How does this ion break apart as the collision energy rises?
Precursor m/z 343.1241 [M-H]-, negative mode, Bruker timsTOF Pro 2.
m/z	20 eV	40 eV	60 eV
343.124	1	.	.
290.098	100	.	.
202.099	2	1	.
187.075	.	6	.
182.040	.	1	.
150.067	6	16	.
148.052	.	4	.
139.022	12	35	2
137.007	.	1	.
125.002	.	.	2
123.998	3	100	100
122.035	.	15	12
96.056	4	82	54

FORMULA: C17H20N4O2S
SMILES: COc1ccc(SC(C)C(=O)Nc2cc(C)nn2CCC#N)cc1
